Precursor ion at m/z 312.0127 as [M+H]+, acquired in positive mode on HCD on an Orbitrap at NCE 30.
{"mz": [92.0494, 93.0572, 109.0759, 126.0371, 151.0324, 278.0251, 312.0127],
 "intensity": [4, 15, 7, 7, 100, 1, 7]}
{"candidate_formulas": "C13H11Cl2N3S (+1.1 ppm), C13H7F2NO4S (-3.1 ppm), C15H5NO7 (-3.8 ppm); 34 CHNOPSFCl formulas within 5 ppm", "formula": "C13H11Cl2N3S", "groups": "aniline nitrogen; thiol; benzene ring; pyridine; aryl chloride", "smiles": "SC(=NCc1cccnc1)Nc1ccc(Cl)c(Cl)c1"}
